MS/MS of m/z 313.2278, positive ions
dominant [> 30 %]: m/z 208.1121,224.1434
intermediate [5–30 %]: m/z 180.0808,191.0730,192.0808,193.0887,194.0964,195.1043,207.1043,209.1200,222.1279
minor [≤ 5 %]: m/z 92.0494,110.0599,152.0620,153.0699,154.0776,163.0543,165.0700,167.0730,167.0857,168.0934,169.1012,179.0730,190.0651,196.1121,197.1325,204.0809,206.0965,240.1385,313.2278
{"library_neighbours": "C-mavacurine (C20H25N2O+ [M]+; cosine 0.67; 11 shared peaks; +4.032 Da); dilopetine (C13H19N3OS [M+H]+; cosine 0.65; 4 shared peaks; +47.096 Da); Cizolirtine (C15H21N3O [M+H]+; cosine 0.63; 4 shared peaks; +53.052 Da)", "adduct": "[M+H]+", "candidate_formulas": "C20H28N2O (+1.2 ppm), C10H26F2N8O (+2.4 ppm), C17H29FN2O2 (-2.5 ppm), C18H33O2P (-4.1 ppm); 7 CHNOPSFCl formulas within 5 ppm", "formula": "C20H28N2O", "precursor_ion": "C20H29N2O+", "fragments": "224.1434 C16H18N+, 222.1279 C16H16N+, 209.1200 C15H15N+, 208.1121 C15H14N+, 207.1043 C15H13N+, 195.1043 C14H13N+, 193.0887 C14H11N+, 180.0808 C13H10N+", "rdbe": "8", "smiles": "CCc1cccc(CC)c1C(OCCN(C)C)c1ccncc1", "instrument": "Orbitrap ID-X, MSn scans merged into one pseudo-MS2", "collision_energy": "NCE 20/30/40/60 merged"}
